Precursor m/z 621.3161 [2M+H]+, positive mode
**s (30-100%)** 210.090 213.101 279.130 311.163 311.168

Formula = C16H18N6O
Fragments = 311.163 C16H19N6O+
Smiles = COC1CC(c2nc(C3CC3)n[nH]2)N(c2ccc(C#N)nc2)C1
Name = 5-[(2S,4R)-2-(3-cyclopropyl-1H-1,2,4-triazol-5-yl)-4-methoxypyrrolidin-1-yl]pyridine-2-carbonitrile
Instrument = Bruker timsTOF Pro 2
Collision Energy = 20/40/60 eV combined
Ccs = 248.1
